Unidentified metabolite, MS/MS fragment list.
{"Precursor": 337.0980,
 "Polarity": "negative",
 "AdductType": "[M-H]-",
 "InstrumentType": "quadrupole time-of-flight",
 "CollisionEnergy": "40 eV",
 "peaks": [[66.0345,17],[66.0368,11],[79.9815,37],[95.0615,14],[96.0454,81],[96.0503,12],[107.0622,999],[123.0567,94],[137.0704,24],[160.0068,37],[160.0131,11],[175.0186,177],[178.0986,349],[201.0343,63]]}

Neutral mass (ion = [M-H]-): 337.0980 + 1.0073 = 338.1053 Da.
Within 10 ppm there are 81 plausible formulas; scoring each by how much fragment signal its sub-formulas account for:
C14H18N4O4S +1.2 ppm, 99%
C11H19FN4O5S -2.2 ppm, 100%
C12H20FN2O6P +2.9 ppm, 100%
Tie-break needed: C14H18N4O4S = C11H19FN4O5S on fragment coverage. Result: C14H18N4O4S (+1.2 ppm, RDBE 8).
Peak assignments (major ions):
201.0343 C7H9N2O3S-, loss of C7H8N2O
178.0986 C9H12N3O-, loss of C5H5NO3S
175.0186 C5H7N2O3S-, loss of C9H10N2O
160.0068 C5H6NO3S-, loss of C9H11N3O
123.0567 C6H7N2O-, loss of C8H10N2O3S
107.0622 C6H7N2-, loss of C8H10N2O4S
96.0454 C5H6NO-, loss of C9H11N3O3S
79.9815 H2NO2S-, loss of C14H15N3O2
Fragments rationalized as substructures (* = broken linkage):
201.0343 *C(C)NS(=O)(=O)c1c(C)noc1C
178.0986 *NC(C)C(=O)Nc1cccc(C)n1
175.0186 *NS(=O)(=O)c1c(C)noc1C
160.0068 *S(=O)(=O)c1c(C)noc1C
Final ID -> Cc1cccc(NC(=O)C(C)NS(=O)(=O)c2c(C)noc2C)n1 | C14H18N4O4S
